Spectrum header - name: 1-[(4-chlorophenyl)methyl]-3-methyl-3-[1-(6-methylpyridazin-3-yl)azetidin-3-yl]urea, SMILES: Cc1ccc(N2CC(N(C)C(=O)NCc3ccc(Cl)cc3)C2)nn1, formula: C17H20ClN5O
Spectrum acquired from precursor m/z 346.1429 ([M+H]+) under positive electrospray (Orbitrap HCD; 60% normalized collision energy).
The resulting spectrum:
mz: [148.087, 125.016, 136.087, 121.076, 95.061, 70.065, 122.072, 119.061, 179.130, 110.072, 93.045, 80.049, 107.061, 109.076, 133.064, 94.065, 146.072, 44.050, 120.069]
rel: [1000, 794, 143, 80, 69, 64, 63, 56, 54, 52, 50, 43, 41, 32, 26, 23, 23, 21, 21]
assignment: ["C8H10N3+", "C7H6Cl+", "C7H10N3+", "C7H9N2+", "C5H7N2+", "C4H8N+", "C6H8N3+", "C7H7N2+", "C9H15N4+", "C5H8N3+", "C5H5N2+", "C5H6N+", "C6H7N2+", "C6H9N2+", null, null, "C8H8N3+", "C2H6N+", "C7H8N2+"]
